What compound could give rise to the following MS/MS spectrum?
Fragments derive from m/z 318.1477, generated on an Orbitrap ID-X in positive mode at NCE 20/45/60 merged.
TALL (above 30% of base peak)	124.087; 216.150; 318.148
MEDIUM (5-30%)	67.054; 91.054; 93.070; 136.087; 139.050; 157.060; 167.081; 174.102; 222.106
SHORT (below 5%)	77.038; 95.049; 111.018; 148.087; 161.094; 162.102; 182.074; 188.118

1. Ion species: [M+H]+
2. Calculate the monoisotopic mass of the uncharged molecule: 317.1407
3. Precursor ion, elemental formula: C16H21ClN5+
4. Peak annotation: 216.150 C13H18N3+, 124.087 C6H10N3+, 93.070 C7H9+, 91.054 C7H7+, 67.054 C5H7+
5. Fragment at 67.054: C5H7+
6. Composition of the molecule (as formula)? C16H20ClN5
7. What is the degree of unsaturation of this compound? 9
8. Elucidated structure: Cc1ncnc(N2C3CCC2CC(n2cc(Cl)cn2)C3)c1C
